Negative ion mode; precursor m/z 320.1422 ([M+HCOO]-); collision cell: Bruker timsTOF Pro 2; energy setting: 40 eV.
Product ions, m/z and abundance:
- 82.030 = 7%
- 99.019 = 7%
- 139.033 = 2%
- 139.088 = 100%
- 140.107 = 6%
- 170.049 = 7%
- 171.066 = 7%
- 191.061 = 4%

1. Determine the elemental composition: C12H19F2N3O2
2. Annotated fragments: 139.088 C7H11N2O-; 99.019 C3H3N2O2-; 82.030 C4H4NO-
3. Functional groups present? lactam; urea; piperazine
4. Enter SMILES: CC(F)(F)CCNC(=O)N1CCN(C2CC2)C(=O)C1
